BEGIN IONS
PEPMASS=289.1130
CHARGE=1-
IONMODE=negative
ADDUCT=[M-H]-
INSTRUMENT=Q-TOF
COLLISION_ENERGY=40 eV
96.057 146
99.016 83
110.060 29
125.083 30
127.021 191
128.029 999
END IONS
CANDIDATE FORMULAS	C8H17F3N4O4 (+0.3 ppm), C14H18N4OS (+0.5 ppm), C13H22O5S (+5.1 ppm); 29 CHNOPSFCl formulas within 10 ppm
FORMULA	C14H18N4OS
PRECURSOR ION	C14H17N4OS-
FRAGMENTS	128.029 C4H6N3S-, 99.016 C4H5NS-, 96.057 C4H6N3-
SMILES	CCc1nnc(SC(Cc2ccccc2)C(=O)NC)[nH]1
NAME	2-[(5-ethyl-4H-1,2,4-triazol-3-yl)sulfanyl]-N-methyl-3-phenylpropanamide
